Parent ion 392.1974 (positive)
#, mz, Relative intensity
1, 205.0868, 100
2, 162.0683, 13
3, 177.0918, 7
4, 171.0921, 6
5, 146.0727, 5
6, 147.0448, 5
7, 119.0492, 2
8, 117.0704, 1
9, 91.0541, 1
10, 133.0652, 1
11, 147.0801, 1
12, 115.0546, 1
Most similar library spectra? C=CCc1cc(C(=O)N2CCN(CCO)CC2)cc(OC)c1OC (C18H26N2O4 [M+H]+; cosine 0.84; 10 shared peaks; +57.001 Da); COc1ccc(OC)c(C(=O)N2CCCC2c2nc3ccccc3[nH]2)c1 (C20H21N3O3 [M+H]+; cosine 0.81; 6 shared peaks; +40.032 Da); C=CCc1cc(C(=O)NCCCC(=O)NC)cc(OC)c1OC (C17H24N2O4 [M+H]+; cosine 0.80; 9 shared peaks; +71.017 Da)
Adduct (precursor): [M+H]+
Neutral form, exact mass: 391.1896
Formula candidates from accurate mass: C23H25N3O3 (+1.4 ppm), C20H26FN3O4 (-1.6 ppm), C20H29N3O3S (-7.3 ppm); 80 CHNOPSFCl formulas within 10 ppm
What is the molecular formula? C23H25N3O3
Structure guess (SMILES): CC=Cc1cc(C(=O)N2CCCC2c2nc3ccccc3[nH]2)cc(OC)c1OC
Instrument: Bruker timsTOF Pro 2
Which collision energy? 40 eV
Collision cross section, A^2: 206.3
